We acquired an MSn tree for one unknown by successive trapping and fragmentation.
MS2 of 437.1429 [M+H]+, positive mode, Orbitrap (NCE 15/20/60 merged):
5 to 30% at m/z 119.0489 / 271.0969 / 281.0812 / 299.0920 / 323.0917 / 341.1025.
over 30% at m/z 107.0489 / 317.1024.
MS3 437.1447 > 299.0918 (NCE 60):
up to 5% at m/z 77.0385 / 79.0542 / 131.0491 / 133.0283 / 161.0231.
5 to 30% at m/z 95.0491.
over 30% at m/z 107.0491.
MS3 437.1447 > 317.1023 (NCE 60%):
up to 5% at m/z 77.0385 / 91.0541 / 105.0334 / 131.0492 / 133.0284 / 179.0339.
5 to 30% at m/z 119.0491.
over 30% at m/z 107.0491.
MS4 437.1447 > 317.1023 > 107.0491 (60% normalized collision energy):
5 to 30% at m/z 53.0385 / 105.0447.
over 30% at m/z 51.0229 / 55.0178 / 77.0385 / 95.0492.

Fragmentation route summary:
C21H25O10+ -(C4H10O5)-> C17H15O5+
C21H25O10+ -(C4H8O4)-> C17H17O6+ -(C10H10O5)-> C7H7O+
Suggest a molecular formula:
C21H24O10
What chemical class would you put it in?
Phenylpropanoids and polyketides > Linear 1,3-diarylpropanoids > Chalcones and dihydrochalcones
State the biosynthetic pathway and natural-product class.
Shikimates and Phenylpropanoids / Flavonoids / Chalcones
SMILES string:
O=C(c1ccc(O)c(C2OC(CO)C(O)C(O)C2O)c1O)C(O)Cc1ccc(O)cc1
Proper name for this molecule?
Coatlin A
Source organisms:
Pterocarpus marsupium, Crotalaria trichotoma
